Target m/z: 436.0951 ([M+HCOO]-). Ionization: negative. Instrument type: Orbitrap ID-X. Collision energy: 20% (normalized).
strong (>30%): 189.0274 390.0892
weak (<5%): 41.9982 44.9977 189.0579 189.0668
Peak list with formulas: 390.0892 C19H15F3N3OS-
What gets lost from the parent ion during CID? CH2O2 (formic acid from the adduct) to 390.0892
Identify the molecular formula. C19H16F3N3OS
Proposed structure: Cc1sc(CCNC(=O)c2ccc(C(F)(F)F)nc2)nc1-c1ccccc1
